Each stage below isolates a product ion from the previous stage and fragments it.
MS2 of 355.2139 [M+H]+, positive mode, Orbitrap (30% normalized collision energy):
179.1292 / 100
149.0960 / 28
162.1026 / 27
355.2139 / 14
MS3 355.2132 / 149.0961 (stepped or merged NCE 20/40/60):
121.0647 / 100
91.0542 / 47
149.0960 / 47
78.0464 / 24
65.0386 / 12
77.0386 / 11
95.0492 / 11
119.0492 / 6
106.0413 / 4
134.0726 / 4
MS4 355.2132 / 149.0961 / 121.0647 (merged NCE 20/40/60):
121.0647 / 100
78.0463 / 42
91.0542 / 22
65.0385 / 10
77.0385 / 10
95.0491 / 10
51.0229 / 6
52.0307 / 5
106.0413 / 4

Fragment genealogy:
C20H27N4O2+, minus C10H14N4O gives C10H13O+, minus C2H4 gives C8H9O+
What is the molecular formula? C20H26N4O2
Deduced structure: CCC(C(=O)NC1CCCN(c2cccnn2)C1)c1ccc(OC)cc1
